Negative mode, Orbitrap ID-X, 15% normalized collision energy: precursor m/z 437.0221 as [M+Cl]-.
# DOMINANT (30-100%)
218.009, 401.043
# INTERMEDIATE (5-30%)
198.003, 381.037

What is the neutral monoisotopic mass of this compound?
402.0520
Precursor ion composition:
C16H16ClF2N2O4S2-
Identify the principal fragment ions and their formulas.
401.043 C16H15F2N2O4S2-, 381.037 C16H14FN2O4S2-, 218.009 C8H6F2NO2S-, 198.003 C8H5FNO2S-
m/z 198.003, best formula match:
C8H5FNO2S-
Neutral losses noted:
ClH (hydrogen chloride) to 401.043
Which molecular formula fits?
C16H16F2N2O4S2
Double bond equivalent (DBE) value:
9
How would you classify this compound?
Benzenesulfonamides
Groups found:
amide, sulfonamide, thioether, benzene ring, aryl fluoride
Tentative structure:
c1cccc(S(=O)(=O)NCCSc2cc(F)c(OCC(N)=O)c(F)c2)c1
What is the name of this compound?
PEPA
